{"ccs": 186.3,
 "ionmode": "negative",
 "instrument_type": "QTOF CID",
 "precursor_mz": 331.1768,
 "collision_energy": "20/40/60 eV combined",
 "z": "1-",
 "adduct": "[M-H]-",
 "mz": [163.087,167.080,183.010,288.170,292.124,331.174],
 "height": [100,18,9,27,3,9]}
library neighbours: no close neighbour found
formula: C17H24N4O3
fragments: 288.170 C16H22N3O2-; 167.080 C8H11N2O2-; 163.087 C9H11N2O-
smiles: Cc1nc(C(=O)N(C)C)ccc1C(=O)N1CCC(C)CC1C(N)=O
